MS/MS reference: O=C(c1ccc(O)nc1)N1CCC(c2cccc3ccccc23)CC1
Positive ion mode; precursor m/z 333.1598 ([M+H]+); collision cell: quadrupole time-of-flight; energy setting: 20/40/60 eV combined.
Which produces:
ms2 = [(84.0809, 8, "C5H10N+"), (94.0290, 14, "C5H4NO+"), (106.0291, 4, "C6H4NO+"), (122.0241, 72, "C6H4NO2+"), (124.0395, 17, "C6H6NO2+"), (141.0702, 5, "C11H9+"), (165.0708, 4, "C13H9+"), (167.0856, 7, "C13H11+"), (205.0977, 5, "C11H13N2O2+"), (212.1437, 16, "C15H18N+"), (333.1599, 100, "C21H21N2O2+")]
